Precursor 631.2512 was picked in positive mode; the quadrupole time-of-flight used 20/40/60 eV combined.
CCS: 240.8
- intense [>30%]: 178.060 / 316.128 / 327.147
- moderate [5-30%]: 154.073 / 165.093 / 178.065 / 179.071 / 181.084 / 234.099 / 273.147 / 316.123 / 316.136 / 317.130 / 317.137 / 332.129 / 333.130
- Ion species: [2M+H]+
- Formula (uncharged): C16H17N3O4
- Peak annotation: 316.128 C16H18N3O4+; 178.060 C8H8N3O2+
- Structural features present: benzene ring
- Structure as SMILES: c1cc(OCC)ccc1OC(C)c1nnc(-c2ocnc2C)o1
